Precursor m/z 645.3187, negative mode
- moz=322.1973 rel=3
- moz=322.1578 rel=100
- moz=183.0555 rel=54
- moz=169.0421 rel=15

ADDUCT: [2M-H]-
FORMULA: C19H21N3O2
PRECURSOR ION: C38H41N6O4-
FRAGMENTS: 322.1578 C19H20N3O2-, 183.0555 C11H7N2O-, 169.0421 C10H5N2O-
SMILES: c1cccc2c(=O)c(C#N)cn(CC(=O)NC3CCC(C)CC3)c12
NAME: 2-(3-cyano-4-oxo-1,4-dihydroquinolin-1-yl)-N-(4-methylcyclohexyl)acetamide
INSTRUMENT: Bruker timsTOF Pro 2
COLLISION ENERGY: 20/40/60 eV combined
CCS: 255.1
